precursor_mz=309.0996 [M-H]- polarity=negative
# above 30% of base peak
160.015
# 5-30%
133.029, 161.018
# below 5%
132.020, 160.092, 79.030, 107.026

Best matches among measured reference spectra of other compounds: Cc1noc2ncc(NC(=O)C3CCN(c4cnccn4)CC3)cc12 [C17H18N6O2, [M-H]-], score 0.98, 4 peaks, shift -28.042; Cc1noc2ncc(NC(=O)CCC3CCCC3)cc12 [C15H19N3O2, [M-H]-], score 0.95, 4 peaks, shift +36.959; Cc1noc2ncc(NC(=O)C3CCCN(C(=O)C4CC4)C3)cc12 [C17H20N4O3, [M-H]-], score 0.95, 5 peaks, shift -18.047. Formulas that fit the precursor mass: C16H14N4O3 (+0.9 ppm), C12H19FO8 (+1.6 ppm), C9H11FN10O2 (+5.9 ppm), C10H19ClN4O5 (+8.0 ppm); 45 CHNOPSFCl formulas within 10 ppm. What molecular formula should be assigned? C16H14N4O3. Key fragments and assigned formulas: 160.015 C7H2N3O2-, 132.020 C6H2N3O-. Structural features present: amide, benzene ring, pyridine. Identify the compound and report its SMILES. Cc1noc2ncc(NC(=O)CNC(=O)c3ccccc3)cc12. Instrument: Bruker timsTOF Pro 2. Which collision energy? 40 eV. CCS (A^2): 177.5.
